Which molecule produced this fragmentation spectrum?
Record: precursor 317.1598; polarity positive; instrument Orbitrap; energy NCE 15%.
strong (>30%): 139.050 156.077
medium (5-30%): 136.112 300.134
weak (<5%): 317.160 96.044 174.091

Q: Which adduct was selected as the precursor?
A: [M+H]+
Q: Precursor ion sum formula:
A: C16H21N4O3+
Q: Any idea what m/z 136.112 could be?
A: C9H14N+
Q: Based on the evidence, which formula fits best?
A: C16H20N4O3
Q: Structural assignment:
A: [nH]1c(=O)c(CNC(=O)Nc2ccc(CC)c(C)c2)cn(C)c1=O
